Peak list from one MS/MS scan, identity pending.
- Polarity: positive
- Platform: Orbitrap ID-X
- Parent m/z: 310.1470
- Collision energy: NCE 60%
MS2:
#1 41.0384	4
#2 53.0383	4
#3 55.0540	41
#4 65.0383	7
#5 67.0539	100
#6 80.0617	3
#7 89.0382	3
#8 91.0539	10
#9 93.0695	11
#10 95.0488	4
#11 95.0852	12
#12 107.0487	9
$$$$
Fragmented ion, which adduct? [M+H]+
Theoretical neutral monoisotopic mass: 309.1399
Any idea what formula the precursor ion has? C16H24NO3S+
Peak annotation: 95.0852 C7H11+, 67.0539 C5H7+, 55.0540 C4H7+
Annotate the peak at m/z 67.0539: C5H7+
Product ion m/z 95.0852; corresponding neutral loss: C9H13NO3S
Diagnostic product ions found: 91.0539 = benzyl/tropylium
Molecular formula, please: C16H23NO3S
What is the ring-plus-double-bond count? 6
What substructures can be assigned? alcohol, secondary amine, benzene ring
Give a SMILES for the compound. c1cc(CNC2CCC23CCC3)ccc1S(=O)(=O)CCO
Known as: 2-{4-[({spiro[3.3]heptan-1-yl}amino)methyl]benzenesulfonyl}ethan-1-ol
